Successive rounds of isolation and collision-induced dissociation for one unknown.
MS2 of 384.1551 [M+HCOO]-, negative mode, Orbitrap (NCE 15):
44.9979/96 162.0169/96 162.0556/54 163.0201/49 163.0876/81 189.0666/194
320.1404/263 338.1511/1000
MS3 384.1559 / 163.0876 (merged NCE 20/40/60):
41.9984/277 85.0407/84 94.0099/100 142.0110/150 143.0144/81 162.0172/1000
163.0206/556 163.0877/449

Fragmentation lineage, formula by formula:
C20H22N3O5-, minus C11H11NO4 gives C9H11N2O-
formula	C19H21N3O3
smiles	O=C(NCCNC(=O)c1ccccc1)NC1c2ccccc2CC1O
